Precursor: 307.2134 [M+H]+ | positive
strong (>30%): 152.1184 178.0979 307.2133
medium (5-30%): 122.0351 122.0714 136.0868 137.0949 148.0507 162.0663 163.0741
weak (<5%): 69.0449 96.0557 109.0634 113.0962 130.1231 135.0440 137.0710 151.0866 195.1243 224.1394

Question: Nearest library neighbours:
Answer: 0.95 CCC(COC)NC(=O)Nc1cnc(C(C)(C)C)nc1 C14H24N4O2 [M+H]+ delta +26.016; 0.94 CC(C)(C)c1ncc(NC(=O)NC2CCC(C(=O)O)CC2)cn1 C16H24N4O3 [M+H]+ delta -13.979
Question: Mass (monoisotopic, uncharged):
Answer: 306.2056
Question: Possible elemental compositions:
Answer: C16H26N4O2 (+1.8 ppm), C14H31N2O3P (-3.6 ppm), C14H25F3N4 (+9.8 ppm); 11 CHNOPSFCl formulas within 10 ppm
Question: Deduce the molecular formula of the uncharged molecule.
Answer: C16H26N4O2
Question: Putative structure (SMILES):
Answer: CC(NC(=O)Nc1cnc(C(C)(C)C)nc1)C1CCOCC1
Question: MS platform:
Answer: Bruker timsTOF Pro 2
Question: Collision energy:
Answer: stepped 20/40/60 eV
Question: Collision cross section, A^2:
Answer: 186.4
